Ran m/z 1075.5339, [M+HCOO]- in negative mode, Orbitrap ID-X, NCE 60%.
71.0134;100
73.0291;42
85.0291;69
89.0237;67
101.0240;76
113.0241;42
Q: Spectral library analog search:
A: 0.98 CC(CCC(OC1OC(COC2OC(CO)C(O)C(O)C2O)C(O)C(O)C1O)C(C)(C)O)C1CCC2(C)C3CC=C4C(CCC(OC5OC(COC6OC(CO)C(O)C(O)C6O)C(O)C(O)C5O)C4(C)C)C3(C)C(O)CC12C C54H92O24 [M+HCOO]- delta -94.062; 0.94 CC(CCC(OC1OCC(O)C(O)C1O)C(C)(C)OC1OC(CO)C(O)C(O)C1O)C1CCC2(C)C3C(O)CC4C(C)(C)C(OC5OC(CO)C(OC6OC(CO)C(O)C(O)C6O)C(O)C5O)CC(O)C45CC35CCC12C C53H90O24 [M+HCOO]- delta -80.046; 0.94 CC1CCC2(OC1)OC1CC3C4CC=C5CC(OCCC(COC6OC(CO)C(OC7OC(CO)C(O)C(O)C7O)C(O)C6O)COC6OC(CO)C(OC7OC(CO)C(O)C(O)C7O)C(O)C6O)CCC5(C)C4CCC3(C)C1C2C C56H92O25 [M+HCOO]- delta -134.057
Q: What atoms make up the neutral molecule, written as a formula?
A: C51H82O21
Q: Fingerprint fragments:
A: 113.0241 = hexuronic-acid or hexose ring fragment
Q: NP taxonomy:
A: Terpenoids > Steroids
Q: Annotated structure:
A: CC1=C(CCC(C)COC2OC(CO)C(O)C(O)C2O)OC2CC3C4CC=C5CC(OC6OC(CO)C(OC7OC(C)C(O)C(O)C7O)C(O)C6OC6OC(C)C(O)C(O)C6O)CCC5(C)C4CCC3(C)C12
Q: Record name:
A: Pseudoprotodioscin
Q: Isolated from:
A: Smilax china, Dioscorea panthaica, Smilax stans, among others
